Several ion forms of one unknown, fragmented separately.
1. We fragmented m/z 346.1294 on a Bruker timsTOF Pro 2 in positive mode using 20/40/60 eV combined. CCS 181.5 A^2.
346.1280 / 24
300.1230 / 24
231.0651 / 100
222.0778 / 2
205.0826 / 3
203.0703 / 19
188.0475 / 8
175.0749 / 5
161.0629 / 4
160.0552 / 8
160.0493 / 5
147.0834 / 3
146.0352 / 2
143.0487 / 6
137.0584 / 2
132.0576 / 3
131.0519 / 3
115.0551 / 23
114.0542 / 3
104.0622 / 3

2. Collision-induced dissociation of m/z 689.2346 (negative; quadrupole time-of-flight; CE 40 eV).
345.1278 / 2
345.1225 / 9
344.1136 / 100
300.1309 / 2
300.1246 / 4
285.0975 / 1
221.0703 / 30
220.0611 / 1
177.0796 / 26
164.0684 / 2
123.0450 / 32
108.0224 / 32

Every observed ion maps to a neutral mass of 345.1221 from 346.1294 as [M+H]+, 345.1209 from 689.2346 as [2M-H]-.
Formula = C18H19NO6
Fragments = from the [M+H]+ precursor, 300.1230 C17H18NO4+; 231.0651 C13H11O4+; 203.0703 C12H11O3+; 175.0749 C11H11O2+; 143.0487 C10H7O+
Smiles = COc1ccccc1OCc1ccc(C(=O)N2CCCC2C(=O)O)o1
